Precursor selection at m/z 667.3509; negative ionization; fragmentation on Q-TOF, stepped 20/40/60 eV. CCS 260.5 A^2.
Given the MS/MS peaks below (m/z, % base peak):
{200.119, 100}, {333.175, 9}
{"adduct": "[2M-H]-", "formula": "C20H22N4O", "groups": "urea, benzene ring, piperidine, imidazole", "smiles": "C1CC(c2nc3ccccc3[nH]2)CN(C(=O)Nc2cccc(C)c2)C1"}
